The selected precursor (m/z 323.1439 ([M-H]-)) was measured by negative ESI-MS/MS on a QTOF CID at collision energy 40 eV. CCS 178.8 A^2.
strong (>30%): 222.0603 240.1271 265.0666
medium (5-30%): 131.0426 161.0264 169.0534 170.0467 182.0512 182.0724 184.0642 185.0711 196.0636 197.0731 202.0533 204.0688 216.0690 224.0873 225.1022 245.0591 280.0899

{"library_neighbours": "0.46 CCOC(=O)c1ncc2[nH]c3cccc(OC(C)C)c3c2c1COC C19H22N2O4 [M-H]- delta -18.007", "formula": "C14H18F2N6O", "fragments": "280.0899 C11H10F2N6O-, 265.0666 C10H7F2N6O-, 222.0603 C9H6F2N5-, 170.0467 C8H4N5-, 131.0426 C5H5F2N2-", "smiles": "Cc1cc(C(F)F)n(-c2cc(NC(C(N)=O)C(C)C)ncn2)n1", "name": "2-({6-[5-(difluoromethyl)-3-methyl-1H-pyrazol-1-yl]pyrimidin-4-yl}amino)-3-methylbutanamide"}
